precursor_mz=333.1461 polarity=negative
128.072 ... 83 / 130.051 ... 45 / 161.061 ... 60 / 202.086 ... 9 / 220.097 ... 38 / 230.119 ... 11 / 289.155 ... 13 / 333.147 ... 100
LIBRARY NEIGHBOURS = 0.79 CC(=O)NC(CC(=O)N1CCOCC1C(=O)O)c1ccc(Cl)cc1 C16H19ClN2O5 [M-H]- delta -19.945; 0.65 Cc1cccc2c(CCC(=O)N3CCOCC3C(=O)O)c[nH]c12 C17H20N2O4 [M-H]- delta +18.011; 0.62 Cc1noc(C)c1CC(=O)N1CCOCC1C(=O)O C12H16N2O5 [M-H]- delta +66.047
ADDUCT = [M-H]-
NEUTRAL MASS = 334.1529
CANDIDATE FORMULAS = C16H28FO2PS (+0.6 ppm), C17H22N2O5 (+1.5 ppm), C15H27O6P (-3.4 ppm), C21H22N2S (+9.0 ppm), C13H18N8O3 (+9.5 ppm); 48 CHNOPSFCl formulas within 10 ppm
FORMULA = C17H22N2O5
PRECURSOR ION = C17H21N2O5-
SMILES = CC(=O)NC(CC(=O)N1CCOCC1C(=O)O)c1ccc(C)cc1
INSTRUMENT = Bruker timsTOF Pro 2
COLLISION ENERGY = 20 eV
CCS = 182.9
